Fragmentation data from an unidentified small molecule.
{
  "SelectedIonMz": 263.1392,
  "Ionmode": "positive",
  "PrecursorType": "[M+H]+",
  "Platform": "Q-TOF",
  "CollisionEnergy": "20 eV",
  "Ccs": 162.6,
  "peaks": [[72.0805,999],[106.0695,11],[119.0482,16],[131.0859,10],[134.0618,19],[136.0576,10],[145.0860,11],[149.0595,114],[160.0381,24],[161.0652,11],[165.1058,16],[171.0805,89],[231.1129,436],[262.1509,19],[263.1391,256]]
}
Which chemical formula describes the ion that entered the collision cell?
C14H19N2O3+
Note: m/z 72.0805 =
C4H10N+
What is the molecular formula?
C14H18N2O3
Substructures:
ester, methoxy, urea, benzene ring
Top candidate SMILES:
COC(=O)c1cccc(CNC(=O)NC2CC2C)c1
